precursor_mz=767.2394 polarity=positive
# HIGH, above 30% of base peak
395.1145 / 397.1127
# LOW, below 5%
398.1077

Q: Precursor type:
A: [2M+Na]+
Q: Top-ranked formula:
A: C20H21ClN2O3
Q: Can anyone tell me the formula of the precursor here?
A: C40H42Cl2N4NaO6+
Q: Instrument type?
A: Bruker timsTOF Pro 2
Q: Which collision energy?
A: 20 eV
Q: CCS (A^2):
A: 264.5
